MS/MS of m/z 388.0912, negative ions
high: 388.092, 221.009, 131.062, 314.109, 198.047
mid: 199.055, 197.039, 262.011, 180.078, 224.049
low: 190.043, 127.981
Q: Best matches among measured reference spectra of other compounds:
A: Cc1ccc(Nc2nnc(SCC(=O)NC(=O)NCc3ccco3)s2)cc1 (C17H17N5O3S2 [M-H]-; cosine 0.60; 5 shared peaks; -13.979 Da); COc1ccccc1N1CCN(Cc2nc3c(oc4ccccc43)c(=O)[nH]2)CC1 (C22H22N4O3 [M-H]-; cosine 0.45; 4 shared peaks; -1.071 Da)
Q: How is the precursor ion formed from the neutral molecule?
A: [M-H]-
Q: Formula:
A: C17H19N5O2S2
Q: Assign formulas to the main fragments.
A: 262.011 C11H8N3OS2-
Q: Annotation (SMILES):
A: Cc1ccccc1Nc1nnc(SCC(=O)Nc2cc(C(C)C)no2)s1
Q: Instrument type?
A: Bruker timsTOF Pro 2
Q: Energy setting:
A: 20 eV
Q: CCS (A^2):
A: 201.5
